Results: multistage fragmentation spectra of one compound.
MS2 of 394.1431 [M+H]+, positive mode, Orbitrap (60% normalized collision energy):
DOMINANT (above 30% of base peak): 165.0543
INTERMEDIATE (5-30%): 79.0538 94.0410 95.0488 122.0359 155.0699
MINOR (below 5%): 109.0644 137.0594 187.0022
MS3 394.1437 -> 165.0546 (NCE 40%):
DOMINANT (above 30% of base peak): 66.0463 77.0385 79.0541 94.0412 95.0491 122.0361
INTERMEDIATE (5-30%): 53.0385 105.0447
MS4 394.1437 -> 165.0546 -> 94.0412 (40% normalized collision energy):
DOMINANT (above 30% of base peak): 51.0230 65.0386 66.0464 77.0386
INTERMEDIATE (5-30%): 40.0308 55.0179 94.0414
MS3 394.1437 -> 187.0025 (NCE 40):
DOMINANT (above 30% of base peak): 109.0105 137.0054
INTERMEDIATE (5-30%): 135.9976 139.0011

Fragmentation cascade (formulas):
C18H24N3O5S+ -(C9H15N3O2S)-> C9H9O3+ -(C3H3O2)-> C6H6O+
- So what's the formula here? C18H23N3O5S
- What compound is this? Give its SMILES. COc1ccc(C(=O)N2CCC(S(=O)(=O)c3nccn3C)CC2)cc1OC
